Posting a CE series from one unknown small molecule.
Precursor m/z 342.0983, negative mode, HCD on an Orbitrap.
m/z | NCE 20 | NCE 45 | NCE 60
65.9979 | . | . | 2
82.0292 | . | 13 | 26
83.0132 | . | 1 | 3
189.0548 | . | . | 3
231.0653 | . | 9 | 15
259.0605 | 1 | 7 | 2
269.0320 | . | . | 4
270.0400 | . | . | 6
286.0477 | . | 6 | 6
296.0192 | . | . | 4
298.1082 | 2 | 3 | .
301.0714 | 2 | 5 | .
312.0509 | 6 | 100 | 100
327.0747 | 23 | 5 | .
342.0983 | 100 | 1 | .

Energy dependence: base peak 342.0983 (C18H16NO6-) at low CE -> 312.0509 (C16H10NO6-) at high CE.
adduct	[M-H]-
fragments	327.0747 C17H13NO6-, 312.0509 C16H10NO6-, 231.0653 C13H11O4-, 82.0292 C4H4NO-
formula	C18H17NO6
class	Benzenoids > Benzene and substituted derivatives
name	Usenamine A
smiles	CC(=O)c1c(O)c(C)c(O)c2c1OC1=CC(=O)C(=C(C)N)C(=O)C12C
reported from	Dolichousnea longissima
